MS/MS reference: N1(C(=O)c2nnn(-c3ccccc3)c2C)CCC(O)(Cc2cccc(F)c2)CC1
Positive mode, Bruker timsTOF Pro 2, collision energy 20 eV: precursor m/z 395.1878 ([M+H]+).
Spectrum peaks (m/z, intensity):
158.060 212 = C10H8NO+ / 160.076 325 = C10H10NO+ / 175.092 298 = C12H12F+ / 203.093 269 = C10H11N4O+ / 215.093 999 = C11H11N4O+ / 377.178 681 = C22H22FN4O+
